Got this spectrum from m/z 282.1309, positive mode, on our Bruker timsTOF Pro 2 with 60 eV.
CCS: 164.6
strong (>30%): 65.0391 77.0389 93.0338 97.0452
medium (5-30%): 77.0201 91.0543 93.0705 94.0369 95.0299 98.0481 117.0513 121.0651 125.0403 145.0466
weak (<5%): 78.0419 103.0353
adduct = [M+H-H2O]+
neutral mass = 299.1333
fragments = 121.0651 C8H9O+; 117.0513 C6H7F2+; 97.0452 C6H6F+; 93.0338 C6H5O+; 91.0543 C7H7+; 77.0389 C6H5+; 77.0201 C3H3F2+; 65.0391 C5H5+
formula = C15H19F2NO3
smiles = O=C(O)C1C2CCC(C2)C1NC(=O)C1C2CCC(F)(F)C21
